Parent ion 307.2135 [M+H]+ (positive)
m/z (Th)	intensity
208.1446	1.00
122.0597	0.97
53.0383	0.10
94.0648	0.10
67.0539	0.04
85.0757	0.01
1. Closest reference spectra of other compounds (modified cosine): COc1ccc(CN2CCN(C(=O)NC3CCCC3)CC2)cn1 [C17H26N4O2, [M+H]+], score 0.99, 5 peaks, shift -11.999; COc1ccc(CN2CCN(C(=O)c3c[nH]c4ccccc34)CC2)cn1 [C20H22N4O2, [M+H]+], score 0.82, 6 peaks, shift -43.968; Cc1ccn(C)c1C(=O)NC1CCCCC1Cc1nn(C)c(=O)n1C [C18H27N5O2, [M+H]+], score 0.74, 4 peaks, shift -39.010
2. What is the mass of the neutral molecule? 306.2056
3. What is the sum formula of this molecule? C16H26N4O2
4. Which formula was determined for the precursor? C16H27N4O2+
5. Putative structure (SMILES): COc1ccc(CN2CCN(C(=O)NC(C)(C)C)CC2)cn1
6. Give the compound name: N-TERT-BUTYL-4-[(6-METHOXYPYRIDIN-3-YL)METHYL]PIPERAZINE-1-CARBOXAMIDE
7. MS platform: Orbitrap ID-X
8. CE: NCE 15/20/60 merged
